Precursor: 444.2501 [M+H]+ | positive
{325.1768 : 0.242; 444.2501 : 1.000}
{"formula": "C25H29N7O", "precursor_ion": "C25H30N7O+", "fragments": "325.1768 C17H21N6O+", "smiles": "O=C(c1ccnc(N2CCNC(c3ccccc3)C2)c1)N1CCCN(c2ncccn2)CC1", "name": "1-[2-(3-PHENYLPIPERAZIN-1-YL)PYRIDINE-4-CARBONYL]-4-(PYRIMIDIN-2-YL)-1,4-DIAZEPANE", "instrument": "Orbitrap ID-X", "collision_energy": "20% (normalized)"}
